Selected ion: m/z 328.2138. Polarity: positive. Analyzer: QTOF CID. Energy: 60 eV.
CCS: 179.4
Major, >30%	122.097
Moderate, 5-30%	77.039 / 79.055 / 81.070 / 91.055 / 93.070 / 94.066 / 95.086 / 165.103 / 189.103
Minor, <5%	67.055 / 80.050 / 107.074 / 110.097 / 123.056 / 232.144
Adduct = [M+H]+
Neutral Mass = 327.2059
Precursor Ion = C18H26N5O+
Fragments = 122.097 C8H12N+, 95.086 C7H11+, 94.066 C6H8N+
Formula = C18H25N5O
Rdbe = 9
Smiles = Cn1nccc1CCN1CC2CCCC2(c2nnc(C3CC3)o2)C1
